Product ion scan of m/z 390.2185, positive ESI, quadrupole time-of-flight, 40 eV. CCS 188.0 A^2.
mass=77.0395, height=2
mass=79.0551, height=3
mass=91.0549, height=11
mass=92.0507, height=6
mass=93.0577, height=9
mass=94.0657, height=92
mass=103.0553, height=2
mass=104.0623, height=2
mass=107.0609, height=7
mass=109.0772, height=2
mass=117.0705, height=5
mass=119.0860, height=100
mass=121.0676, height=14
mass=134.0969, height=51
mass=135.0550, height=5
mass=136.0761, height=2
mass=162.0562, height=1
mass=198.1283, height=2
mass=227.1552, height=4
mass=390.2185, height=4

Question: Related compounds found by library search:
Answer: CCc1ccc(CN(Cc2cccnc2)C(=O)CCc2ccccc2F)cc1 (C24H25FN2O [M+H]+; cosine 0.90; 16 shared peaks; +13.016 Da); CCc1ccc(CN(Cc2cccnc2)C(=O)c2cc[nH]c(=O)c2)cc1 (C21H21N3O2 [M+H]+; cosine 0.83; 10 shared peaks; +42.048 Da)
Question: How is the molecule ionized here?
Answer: [M+H]+
Question: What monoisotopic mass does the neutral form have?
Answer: 389.2103
Question: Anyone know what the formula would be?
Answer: C24H27N3O2
Question: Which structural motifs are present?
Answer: methoxy, urea, benzene ring, pyridine
Question: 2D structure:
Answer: CCc1ccc(CN(Cc2cccnc2)C(=O)NCc2cccc(OC)c2)cc1
